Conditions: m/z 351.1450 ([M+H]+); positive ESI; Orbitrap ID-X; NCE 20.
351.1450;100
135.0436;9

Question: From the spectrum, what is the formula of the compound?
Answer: C19H18N4O3
Question: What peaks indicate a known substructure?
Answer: 135.0436 = methylenedioxybenzyl or methoxybenzoyl
Question: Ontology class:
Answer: Diazines / Pyrimidines and pyrimidine derivatives
Question: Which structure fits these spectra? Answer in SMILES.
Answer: c1cc(OC)cc(-c2cc(NCc3ccc4c(c3)OCO4)nc(N)n2)c1
